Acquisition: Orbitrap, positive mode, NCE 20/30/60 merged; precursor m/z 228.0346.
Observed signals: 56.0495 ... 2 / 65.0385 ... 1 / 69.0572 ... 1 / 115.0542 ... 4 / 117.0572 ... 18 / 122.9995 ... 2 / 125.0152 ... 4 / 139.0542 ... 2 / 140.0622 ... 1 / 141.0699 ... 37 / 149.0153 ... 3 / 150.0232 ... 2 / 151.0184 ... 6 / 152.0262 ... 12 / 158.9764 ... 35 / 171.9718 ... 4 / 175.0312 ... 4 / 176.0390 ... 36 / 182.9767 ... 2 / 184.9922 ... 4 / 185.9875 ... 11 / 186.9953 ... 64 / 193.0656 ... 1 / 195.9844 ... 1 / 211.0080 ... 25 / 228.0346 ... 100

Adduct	[M+H]+
Neutral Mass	227.0269
Precursor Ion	C11H12Cl2N+
Fragments	186.9953 C8H7Cl2N+, 176.0390 C11H9Cl+, 141.0699 C11H9+
Diagnostic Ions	125.0152 = chlorobenzyl
Formula	C11H11Cl2N
Rdbe	6
Class	Phenylpiperidines
Groups	secondary amine; benzene ring; piperidine; pyrrolidine; aryl chloride
Smiles	Clc1ccc(C23CNCC2C3)cc1Cl
Name	Amitifadine
